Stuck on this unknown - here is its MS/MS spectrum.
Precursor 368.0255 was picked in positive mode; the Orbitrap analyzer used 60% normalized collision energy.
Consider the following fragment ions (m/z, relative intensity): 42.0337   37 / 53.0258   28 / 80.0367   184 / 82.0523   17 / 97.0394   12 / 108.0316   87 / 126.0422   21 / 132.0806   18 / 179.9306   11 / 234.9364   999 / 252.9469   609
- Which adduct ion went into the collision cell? [M+H]+
- Elemental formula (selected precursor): C14H15IN3O+
- The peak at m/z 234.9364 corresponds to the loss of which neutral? C9H11N
- Elemental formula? C14H14IN3O
- What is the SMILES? CC1Cc2ccccc2N1C(=O)c1nn(C)cc1I
- Name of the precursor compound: 1-[(4-iodo-1-methyl-1H-pyrazol-3-yl)carbonyl]-2-methylindoline
